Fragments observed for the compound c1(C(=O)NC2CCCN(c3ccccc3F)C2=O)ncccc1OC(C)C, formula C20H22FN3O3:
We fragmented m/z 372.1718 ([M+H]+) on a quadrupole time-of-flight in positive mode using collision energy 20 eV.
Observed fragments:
330.126 : 999
209.109 : 304
372.173 : 160
164.088 : 136
312.115 : 60
CCS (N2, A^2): 188.7
